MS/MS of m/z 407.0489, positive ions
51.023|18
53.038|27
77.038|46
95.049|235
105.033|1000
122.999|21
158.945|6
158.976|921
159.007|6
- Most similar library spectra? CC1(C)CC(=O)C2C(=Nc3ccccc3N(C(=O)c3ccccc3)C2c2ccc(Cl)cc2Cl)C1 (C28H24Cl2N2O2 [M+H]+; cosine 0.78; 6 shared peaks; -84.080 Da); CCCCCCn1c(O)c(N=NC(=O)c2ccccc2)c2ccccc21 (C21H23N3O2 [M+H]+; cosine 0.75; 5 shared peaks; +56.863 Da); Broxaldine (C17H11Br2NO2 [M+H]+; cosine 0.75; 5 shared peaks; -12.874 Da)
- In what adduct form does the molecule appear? [M+H]+
- What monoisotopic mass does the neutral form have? 406.0422
- Give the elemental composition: C18H16Cl2N4OS
- What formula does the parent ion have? C18H17Cl2N4OS+
- What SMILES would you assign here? c1cc(CSc2nnc(CNC(=O)c3ccccc3)n2C)cc(Cl)c1Cl
- Instrument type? Orbitrap ID-X
- Which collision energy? 60% (normalized)
